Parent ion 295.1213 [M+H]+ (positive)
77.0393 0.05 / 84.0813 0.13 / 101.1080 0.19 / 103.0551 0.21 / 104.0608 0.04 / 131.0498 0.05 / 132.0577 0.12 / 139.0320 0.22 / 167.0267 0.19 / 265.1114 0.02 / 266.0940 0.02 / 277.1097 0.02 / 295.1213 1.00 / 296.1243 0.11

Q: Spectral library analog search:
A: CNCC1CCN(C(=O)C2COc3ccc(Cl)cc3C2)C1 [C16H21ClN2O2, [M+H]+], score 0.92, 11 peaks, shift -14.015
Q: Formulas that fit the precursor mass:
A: C8H19ClN8S (-0.6 ppm), C15H19ClN2O2 (+1.8 ppm), C13H18N4O2S (-3.5 ppm), C12H19FO7 (+8.6 ppm); 33 CHNOPSFCl formulas within 10 ppm
Q: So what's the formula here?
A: C15H19ClN2O2
Q: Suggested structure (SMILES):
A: NCC1CCN(C(=O)C2COc3ccc(Cl)cc3C2)C1
Q: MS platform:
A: Bruker timsTOF Pro 2
Q: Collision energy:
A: 20/40/60 eV combined
Q: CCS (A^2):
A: 167.7
